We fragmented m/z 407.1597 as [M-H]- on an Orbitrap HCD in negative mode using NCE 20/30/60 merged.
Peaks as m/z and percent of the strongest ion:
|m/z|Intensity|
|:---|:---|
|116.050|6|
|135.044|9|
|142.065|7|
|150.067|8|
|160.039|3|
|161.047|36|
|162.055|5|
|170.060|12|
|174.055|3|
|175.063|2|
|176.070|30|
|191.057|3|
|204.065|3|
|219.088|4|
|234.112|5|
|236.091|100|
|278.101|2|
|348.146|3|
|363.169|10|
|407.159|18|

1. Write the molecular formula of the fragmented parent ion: C23H23N2O5-
2. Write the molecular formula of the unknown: C23H24N2O5
3. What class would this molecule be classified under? Tryptamines and derivatives
4. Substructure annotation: carboxylic acid; amide; methoxy; benzene ring; indole
5. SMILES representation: [nH]1cc(CCC(=O)N2Cc3cc(OC)c(OC)cc3CC2C(=O)O)c2ccccc12
